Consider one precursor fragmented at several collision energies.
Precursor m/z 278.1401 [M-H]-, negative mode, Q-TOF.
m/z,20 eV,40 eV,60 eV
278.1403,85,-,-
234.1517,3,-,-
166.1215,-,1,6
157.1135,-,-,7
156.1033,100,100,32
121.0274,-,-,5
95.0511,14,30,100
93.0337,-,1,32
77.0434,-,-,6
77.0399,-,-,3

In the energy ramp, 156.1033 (C8H14NO2-) starts as the base peak and 95.0511 (C6H7O-) ends as it.
Fragments	156.1033 C8H14NO2-; 95.0511 C6H7O-; 93.0337 C6H5O-
Formula	C15H21NO4
Smiles	O=C(CCc1ccco1)NC1(C(=O)O)CCCCCC1
